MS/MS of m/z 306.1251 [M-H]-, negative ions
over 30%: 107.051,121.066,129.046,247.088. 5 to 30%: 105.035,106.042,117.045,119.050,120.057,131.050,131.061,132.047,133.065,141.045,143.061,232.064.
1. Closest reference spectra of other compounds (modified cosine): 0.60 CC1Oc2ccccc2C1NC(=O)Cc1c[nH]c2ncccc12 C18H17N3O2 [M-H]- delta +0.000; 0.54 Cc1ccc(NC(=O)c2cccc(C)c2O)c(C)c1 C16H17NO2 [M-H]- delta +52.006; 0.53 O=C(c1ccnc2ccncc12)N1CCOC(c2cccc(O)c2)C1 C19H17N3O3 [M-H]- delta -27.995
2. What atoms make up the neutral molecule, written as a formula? C18H17N3O2
3. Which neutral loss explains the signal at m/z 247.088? C2H5NO
4. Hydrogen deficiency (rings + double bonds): 12
5. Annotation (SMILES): c12ncccc1c(CC(=O)NC1COc3ccc(C)cc31)c[nH]2
6. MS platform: Bruker timsTOF Pro 2
7. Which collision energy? 60 eV
8. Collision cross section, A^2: 171.5
